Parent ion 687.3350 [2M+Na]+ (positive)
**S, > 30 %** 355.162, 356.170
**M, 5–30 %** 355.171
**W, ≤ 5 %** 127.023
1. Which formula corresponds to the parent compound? C18H24N2O4
2. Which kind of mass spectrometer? Bruker timsTOF Pro 2
3. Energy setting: 20 eV
4. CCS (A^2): 252.8
